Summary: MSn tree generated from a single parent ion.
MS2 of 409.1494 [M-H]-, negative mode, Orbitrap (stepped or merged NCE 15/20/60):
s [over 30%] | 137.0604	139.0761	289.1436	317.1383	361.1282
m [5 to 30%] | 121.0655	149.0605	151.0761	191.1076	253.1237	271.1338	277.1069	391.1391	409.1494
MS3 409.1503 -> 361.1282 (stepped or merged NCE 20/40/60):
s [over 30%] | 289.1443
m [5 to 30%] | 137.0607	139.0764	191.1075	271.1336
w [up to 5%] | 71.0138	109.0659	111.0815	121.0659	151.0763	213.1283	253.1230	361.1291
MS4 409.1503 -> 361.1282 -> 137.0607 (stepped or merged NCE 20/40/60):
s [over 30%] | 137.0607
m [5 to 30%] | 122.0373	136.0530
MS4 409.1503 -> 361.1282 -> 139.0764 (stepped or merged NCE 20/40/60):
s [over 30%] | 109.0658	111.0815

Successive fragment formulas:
C20H25O9- -(CH4O2)-> C19H21O7- -(C11H12O5)-> C8H9O2-
C20H25O9- -(CH4O2)-> C19H21O7- -(C11H10O5)-> C8H11O2-
{"formula": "C20H26O9", "smiles": "CC1=CC(=O)C(O)C2(C)C1CC1OC(=O)C(O)C3(O)C(C)C(O)C4(O)OCC13C42", "name": "13,21-dihydroeurycomanone", "main_genus": "Eurycoma"}
